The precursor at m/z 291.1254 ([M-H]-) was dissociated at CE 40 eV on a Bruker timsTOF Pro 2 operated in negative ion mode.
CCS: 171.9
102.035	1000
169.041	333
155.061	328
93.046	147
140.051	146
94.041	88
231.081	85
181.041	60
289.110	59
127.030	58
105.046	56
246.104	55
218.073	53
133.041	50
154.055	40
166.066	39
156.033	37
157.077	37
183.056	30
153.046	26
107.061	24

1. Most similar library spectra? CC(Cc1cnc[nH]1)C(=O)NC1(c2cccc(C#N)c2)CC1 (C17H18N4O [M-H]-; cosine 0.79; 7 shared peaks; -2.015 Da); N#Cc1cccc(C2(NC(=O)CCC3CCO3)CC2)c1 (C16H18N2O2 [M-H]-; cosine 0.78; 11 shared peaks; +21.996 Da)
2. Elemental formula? C17H16N4O
3. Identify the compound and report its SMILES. N#Cc1cccc(C2(NC(=O)CCc3cnccn3)CC2)c1
